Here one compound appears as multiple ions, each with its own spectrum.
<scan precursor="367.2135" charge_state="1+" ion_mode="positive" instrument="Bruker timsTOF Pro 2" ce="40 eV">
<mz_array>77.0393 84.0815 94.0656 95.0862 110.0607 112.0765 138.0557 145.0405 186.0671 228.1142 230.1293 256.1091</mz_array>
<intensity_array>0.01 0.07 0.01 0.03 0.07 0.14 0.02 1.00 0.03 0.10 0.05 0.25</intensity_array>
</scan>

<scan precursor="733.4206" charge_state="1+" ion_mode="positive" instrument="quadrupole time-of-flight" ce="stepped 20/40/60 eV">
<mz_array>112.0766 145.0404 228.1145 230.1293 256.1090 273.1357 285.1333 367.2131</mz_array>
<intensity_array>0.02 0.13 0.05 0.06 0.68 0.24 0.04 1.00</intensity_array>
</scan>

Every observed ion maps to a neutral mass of 366.2062 from 367.2135 as [M+H]+; 366.2067 from 733.4206 as [2M+H]+.
Based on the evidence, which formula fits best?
C21H26N4O2
What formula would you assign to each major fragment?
from the [2M+H]+ precursor, 367.2131 C21H27N4O2+; 273.1357 C14H17N4O2+; 256.1090 C14H14N3O2+; 230.1293 C13H16N3O+; 145.0404 C8H5N2O+
SMILES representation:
O=C(NCCC1=CCCC1)N1CCC(c2nc(-c3ccccc3)no2)CC1
